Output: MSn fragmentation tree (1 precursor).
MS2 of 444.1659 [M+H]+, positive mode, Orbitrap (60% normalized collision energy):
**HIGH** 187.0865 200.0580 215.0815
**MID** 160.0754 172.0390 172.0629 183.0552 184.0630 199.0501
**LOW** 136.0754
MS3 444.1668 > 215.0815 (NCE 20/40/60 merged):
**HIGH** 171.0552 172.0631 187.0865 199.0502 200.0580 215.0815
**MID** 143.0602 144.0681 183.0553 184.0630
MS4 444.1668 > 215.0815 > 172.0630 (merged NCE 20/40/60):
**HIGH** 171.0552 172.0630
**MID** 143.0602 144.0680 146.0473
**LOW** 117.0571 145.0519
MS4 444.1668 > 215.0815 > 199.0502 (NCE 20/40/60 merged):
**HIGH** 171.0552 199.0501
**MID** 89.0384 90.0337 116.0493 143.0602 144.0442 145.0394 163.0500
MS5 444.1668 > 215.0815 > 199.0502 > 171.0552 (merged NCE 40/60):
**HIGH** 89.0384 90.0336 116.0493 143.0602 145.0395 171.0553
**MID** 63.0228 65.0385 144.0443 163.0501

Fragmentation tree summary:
C24H22N5O4+ -(C12H11N3O2)-> C12H11N2O2+ -(C2H3O)-> C10H8N2O+
C24H22N5O4+ -(C12H11N3O2)-> C12H11N2O2+ -(CH4)-> C11H7N2O2+ -(CO)-> C10H7N2O+
Neutral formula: C24H21N5O4. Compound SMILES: COc1ccccc1-c1ccc(=O)n(CC(=O)Nc2ccccc2-c2ccc(=O)n(C)n2)n1.
